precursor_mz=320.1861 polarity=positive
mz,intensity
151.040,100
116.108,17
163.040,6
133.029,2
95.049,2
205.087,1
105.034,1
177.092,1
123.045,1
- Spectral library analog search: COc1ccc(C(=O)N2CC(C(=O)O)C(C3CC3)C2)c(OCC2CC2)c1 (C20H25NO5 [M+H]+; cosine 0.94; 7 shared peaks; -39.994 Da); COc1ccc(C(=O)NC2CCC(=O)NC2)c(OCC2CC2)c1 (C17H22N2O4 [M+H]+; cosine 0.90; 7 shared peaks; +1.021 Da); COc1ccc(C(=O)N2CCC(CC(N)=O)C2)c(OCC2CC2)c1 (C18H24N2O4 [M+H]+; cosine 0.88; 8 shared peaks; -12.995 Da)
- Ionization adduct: [M+H]+
- Neutral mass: 319.1784
- Formula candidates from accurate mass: C18H25NO4 (+1.5 ppm), C19H26FNS (+5.7 ppm), C15H29NO4S (-9.1 ppm); 21 CHNOPSFCl formulas within 10 ppm
- Molecular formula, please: C18H25NO4
- Can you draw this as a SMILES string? c1(OCC2CC2)cc(OC)ccc1C(=O)N1CCOCCC1C
- Instrument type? Bruker timsTOF Pro 2
- Energy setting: 40 eV
- Collision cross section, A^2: 176.0
